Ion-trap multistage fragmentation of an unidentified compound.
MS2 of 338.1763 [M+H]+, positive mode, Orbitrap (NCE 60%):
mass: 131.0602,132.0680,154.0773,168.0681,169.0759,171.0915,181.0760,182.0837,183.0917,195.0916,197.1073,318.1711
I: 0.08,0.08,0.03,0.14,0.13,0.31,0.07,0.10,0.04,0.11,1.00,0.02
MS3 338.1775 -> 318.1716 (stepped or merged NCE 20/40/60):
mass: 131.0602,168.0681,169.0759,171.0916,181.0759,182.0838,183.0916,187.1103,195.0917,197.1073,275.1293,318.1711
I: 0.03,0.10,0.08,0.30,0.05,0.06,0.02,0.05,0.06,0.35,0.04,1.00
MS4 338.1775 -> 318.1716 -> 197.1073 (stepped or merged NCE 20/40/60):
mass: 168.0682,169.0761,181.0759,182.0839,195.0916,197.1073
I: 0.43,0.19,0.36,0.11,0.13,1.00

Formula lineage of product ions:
C19H21FN5+ -(FH)-> C19H20N5+ -(C6H7N3)-> C13H13N2+
{"formula": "C19H20FN5", "smiles": "CCc1ncnc(N2CCC(c3ccc4cccnc4n3)CC2)c1F"}
